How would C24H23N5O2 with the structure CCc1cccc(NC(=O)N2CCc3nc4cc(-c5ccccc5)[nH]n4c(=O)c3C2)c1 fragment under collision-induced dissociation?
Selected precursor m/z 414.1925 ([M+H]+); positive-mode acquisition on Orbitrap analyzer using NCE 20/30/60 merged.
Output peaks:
**dominant (> 30 %)** 414.1917 / 293.1033 / 250.0972 / 238.0973
**intermediate (5–30 %)** 267.1238 / 222.1013 / 165.0656
**minor (≤ 5 %)** 249.1133 / 210.1021 / 209.0836 / 208.0861 / 196.0867 / 195.0912 / 194.0962 / 161.0703 / 143.0599 / 126.0546 / 108.0438 / 92.0489 / 80.0490
